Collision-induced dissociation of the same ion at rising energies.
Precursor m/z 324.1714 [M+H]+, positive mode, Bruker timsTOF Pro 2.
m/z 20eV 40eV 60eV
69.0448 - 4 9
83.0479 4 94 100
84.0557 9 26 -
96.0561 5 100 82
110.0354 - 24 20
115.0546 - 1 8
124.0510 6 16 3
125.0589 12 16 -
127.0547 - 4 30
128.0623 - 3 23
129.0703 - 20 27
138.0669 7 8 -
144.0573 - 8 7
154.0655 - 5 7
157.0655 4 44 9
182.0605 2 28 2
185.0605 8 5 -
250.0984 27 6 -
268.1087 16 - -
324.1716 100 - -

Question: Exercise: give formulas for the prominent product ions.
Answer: 268.1087 C15H14N3O2+; 250.0984 C15H12N3O+; 182.0605 C12H8NO+; 157.0655 C11H9O+; 129.0703 C10H9+; 128.0623 C10H8+; 127.0547 C10H7+; 124.0510 C5H6N3O+
Question: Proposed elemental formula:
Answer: C19H21N3O2
Question: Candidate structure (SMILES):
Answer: CC(C)Cn1nccc1NC(=O)COc1cccc2ccccc12
